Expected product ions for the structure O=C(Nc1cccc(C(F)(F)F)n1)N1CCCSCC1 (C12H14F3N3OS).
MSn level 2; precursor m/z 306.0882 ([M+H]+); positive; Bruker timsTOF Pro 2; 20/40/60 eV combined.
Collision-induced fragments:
strong (>30%): 189.0278 [C7H4F3N2O+] 169.0213 [C7H3F2N2O+] 118.0693 [C5H12NS+]
medium (5-30%): 306.0888 [C12H15F3N3OS+] 146.0217 [C6H3F3N+] 119.0244 [C6H3N2O+]
weak (<5%): 144.0482 [C6H10NOS+] 126.0153 [C6H2F2N+] 101.0427 [C5H9S+] 91.0298 90.0381 [C3H8NS+] 73.0114 [C3H5S+]
